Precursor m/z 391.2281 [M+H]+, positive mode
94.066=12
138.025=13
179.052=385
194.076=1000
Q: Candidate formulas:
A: C23H31FO4 (+0.5 ppm), C19H30N6OS (+1.6 ppm), C10H29F2N10O2P (+7.1 ppm), C15H32F2N2O7 (+7.9 ppm), C20H35FO4S (-8.2 ppm); 56 CHNOPSFCl formulas within 10 ppm
Q: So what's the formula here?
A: C19H30N6OS
Q: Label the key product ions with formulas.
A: 194.076 C9H12N3S+
Q: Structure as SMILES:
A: Cc1nn2c(CN3CCN(C4CCNC(=O)CC4)CC3)c(C(C)C)nc2s1
Q: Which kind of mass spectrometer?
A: Bruker timsTOF Pro 2
Q: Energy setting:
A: 20/40/60 eV combined
Q: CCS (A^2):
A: 194.4
